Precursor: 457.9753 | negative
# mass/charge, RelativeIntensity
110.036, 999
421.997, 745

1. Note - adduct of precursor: [M+Cl]-
2. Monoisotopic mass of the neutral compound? 423.0057
3. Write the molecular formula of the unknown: C17H12Cl3N5O2
4. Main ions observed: 421.997 C17H11Cl3N5O2-, 110.036 C4H4N3O-
5. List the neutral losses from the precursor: ClH (hydrogen chloride) to 421.997
6. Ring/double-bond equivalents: 13
7. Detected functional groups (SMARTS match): amide; ketone; benzene ring; aryl chloride
8. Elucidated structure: NC(=O)c1nnn(Cc2cc(Cl)c(C(=O)c3ccc(Cl)cc3)c(Cl)c2)c1N
9. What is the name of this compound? Carboxyamidotriazole
10. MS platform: Orbitrap ID-X
11. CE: NCE 20%
